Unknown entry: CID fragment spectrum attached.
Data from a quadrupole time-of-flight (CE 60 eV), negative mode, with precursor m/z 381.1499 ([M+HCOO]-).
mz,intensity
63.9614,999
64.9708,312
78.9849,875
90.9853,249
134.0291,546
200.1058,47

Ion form [M+HCOO]-; neutral M computed as 381.1499 - 44.9982 = 336.1517.
Formula: C17H24N2O3S, +2.8 ppm, RDBE 7 (one of 49 candidates at 10 ppm).
With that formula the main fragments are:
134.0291 C4H8NO2S-, loss of C14H17NO3
90.9853 C2H3O2S-, loss of C16H22N2O3
78.9849 CH3O2S-, loss of C17H22N2O3
64.9708 HO2S-, loss of C18H24N2O3
63.9614 O2S-, loss of C18H25N2O3
Solution: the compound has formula C17H24N2O3S and SMILES CC1(CNC(=O)N2CCS(=O)(=O)CC2)CCCc2ccccc21.
